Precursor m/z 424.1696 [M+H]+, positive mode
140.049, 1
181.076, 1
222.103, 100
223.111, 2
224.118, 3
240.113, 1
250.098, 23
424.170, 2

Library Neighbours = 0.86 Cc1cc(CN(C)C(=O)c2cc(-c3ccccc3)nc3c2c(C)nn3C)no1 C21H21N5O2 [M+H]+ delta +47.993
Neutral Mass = 423.1619
Formula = C21H19F2N7O
Precursor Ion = C21H20F2N7O+
Fragments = 250.098 C15H12N3O+, 222.103 C14H12N3+
Smiles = Cc1nn(C)c2nc(-c3ccccc3)cc(C(=O)N3CCn4c(nnc4C(F)F)C3)c12
Instrument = Orbitrap ID-X
Collision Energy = NCE 45%
